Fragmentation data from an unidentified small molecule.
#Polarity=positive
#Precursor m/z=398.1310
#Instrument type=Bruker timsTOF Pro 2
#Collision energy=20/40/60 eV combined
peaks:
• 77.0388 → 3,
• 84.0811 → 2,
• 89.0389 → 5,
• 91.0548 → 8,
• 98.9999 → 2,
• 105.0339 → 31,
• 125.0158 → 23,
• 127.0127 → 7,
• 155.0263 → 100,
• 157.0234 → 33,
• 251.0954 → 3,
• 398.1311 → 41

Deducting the [M+H]+ adduct from the precursor gives 398.1310 - 1.0073 = 397.1237 Da.
152 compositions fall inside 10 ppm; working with C18H24ClN3O3S (+2.6 ppm; RDBE 8).
What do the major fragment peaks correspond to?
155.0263 C8H8ClO+, loss of C10H17N3O2S
125.0158 C7H6Cl+, loss of C11H19N3O3S; chlorobenzyl
105.0339 C7H5O+, loss of C11H20ClN3O2S
91.0548 C7H7+, loss of C11H18ClN3O3S; benzyl/tropylium
89.0389 C7H5+, loss of C11H20ClN3O3S
Taken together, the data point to CCN(C1CC1)S(=O)(=O)c1c(C)nn(Cc2cccc(OC)c2Cl)c1C (C18H24ClN3O3S).
